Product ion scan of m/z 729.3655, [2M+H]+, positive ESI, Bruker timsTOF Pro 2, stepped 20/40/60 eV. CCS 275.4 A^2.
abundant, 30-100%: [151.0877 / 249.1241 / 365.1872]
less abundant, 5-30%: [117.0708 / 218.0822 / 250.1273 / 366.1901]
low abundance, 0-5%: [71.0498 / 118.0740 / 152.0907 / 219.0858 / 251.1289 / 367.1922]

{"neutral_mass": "364.1787", "formula": "C22H24N2O3", "precursor_ion": "C44H49N4O6+", "groups": "amide, benzene ring", "smiles": "CN(C(=O)c1cccc(NC(=O)C2CCCO2)c1)C1CCc2ccccc21"}
